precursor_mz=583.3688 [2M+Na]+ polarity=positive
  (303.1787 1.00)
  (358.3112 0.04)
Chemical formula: C14H24N4O2. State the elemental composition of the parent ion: C28H48N8NaO4+. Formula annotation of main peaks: 303.1787 C14H24N4NaO2+. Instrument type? Bruker timsTOF Pro 2. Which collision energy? 40 eV. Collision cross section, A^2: 241.2.
